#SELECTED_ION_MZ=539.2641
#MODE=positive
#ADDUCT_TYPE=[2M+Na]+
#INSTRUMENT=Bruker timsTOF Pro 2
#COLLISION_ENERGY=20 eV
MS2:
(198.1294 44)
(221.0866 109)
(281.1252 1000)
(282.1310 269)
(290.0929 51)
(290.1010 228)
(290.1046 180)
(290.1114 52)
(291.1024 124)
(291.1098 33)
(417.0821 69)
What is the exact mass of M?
258.1368
Deduce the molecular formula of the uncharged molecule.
C15H18N2O2
Major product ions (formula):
281.1252 C15H18N2NaO2+
Resolved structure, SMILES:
C#CCNC(=O)N1CCOC(Cc2ccccc2)C1
